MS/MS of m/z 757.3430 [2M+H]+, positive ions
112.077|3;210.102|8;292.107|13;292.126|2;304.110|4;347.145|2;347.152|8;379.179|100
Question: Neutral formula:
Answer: C21H22N4O3
Question: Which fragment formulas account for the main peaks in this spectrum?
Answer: 347.152 C20H19N4O2+; 292.107 C17H14N3O2+; 210.102 C13H12N3+
Question: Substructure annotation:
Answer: amide; lactam; methoxy; benzene ring; imidazole
Question: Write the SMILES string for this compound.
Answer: c1ccc(NC(=O)C2CC(=O)N(CCOC)C2)cc1-c1nc2ccccc2[nH]1
Question: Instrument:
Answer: Bruker timsTOF Pro 2
Question: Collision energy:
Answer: 60 eV
Question: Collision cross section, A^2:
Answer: 257.5
